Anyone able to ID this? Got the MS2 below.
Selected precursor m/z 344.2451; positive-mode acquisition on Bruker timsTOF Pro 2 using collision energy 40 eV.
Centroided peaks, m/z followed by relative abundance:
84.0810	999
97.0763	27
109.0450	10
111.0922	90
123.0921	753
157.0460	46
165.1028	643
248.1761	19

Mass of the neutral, [M+H]+ basis: 344.2451 - 1.0073 = 343.2378 Da
11 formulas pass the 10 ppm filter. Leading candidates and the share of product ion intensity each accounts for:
C16H30FN5O2 -1.5 ppm, 97%
C19H29N5O +1.8 ppm, 98%
C17H34N3O2P -3.0 ppm, 97%
C16H33N5OS -8.0 ppm, 97%
Coverage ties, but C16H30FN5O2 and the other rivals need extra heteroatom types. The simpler C19H29N5O is right (+1.8 ppm; RDBE 8).
Diagnostic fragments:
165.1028 C9H13N2O+, loss of C10H17N3
123.0921 C7H11N2+, loss of C12H19N3O
111.0922 C6H11N2+, loss of C13H19N3O
84.0810 C5H10N+, loss of C14H20N4O; tetrahydropyridinium (piperidine type)
Fragment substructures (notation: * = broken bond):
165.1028 *C(=O)CCc1c(C)nn(C)c1C
123.0921 *Cc1c(C)nn(C)c1C
111.0922 *c1c(C)nn(C)c1C
84.0810 *C1CCCN(*)C1
We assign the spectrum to 1-[3-(2-ethyl-1H-imidazol-1-yl)piperidin-1-yl]-3-(1,3,5-trimethyl-1H-pyrazol-4-yl)propan-1-one, formula C19H29N5O, SMILES CCc1nccn1C1CCCN(C(=O)CCc2c(C)nn(C)c2C)C1.
